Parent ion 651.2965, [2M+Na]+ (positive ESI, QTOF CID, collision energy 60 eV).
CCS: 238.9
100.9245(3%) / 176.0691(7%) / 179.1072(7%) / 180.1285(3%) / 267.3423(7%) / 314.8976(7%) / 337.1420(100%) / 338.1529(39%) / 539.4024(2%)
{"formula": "C17H19FN4O", "precursor_ion": "C34H38F2N8NaO2+", "smiles": "Cc1oc2nc(CN(C)Cc3ccc(F)cc3)nc(N)c2c1C"}
